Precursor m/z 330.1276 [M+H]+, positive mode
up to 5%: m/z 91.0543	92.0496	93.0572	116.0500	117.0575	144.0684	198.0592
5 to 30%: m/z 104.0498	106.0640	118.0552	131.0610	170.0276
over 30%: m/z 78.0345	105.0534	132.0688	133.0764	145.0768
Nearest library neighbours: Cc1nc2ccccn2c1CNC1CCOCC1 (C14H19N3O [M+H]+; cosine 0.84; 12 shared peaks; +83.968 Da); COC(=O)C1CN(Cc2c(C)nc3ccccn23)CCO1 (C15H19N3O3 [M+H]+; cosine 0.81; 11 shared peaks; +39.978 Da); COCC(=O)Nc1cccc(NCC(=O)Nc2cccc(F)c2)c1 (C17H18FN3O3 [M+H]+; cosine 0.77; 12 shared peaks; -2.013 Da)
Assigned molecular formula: C17H19N3O2S
Q: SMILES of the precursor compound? CCS(=O)(=O)c1ccc(NCCc2cn3ccccc3n2)cc1
Identity: 4-(ethanesulfonyl)-N-(2-{imidazo[1,2-a]pyridin-2-yl}ethyl)aniline
Instrument: Bruker timsTOF Pro 2
Which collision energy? 60 eV
CCS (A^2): 168.4
